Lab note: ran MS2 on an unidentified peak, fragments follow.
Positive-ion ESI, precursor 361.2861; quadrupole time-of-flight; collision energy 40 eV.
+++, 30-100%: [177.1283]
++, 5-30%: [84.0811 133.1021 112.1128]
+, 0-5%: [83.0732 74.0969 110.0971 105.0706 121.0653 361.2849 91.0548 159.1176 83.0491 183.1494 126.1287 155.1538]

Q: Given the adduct [M+H]+, what is the neutral mass? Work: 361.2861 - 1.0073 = 360.2788 Da.
11 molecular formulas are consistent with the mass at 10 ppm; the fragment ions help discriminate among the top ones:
C15H36N8S +1.3 ppm, 24%
C22H36N2O2 +3.2 ppm, 97%
C17H37ClN6 +5.6 ppm, 85%
Formula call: C22H36N2O2 | +3.2 ppm | RDBE 6
Assign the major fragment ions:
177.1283 C12H17O+, loss of C10H20N2O
133.1021 C10H13+, loss of C12H24N2O2
112.1128 C7H14N+, loss of C15H23NO2
84.0811 C5H10N+, loss of C17H27NO2; tetrahydropyridinium (piperidine type)
83.0732 C5H9N+, loss of C17H28NO2
Fragment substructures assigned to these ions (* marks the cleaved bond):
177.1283 *C(C)Oc1cccc(C(C)(C)C)c1
133.1021 *c1cccc(C(C)(C)C)c1
83.0732 *C1CCN(*)CC1
Formula C22H36N2O2 - structure CCN(CC)C1CCN(C(=O)C(C)Oc2cccc(C(C)(C)C)c2)CC1.
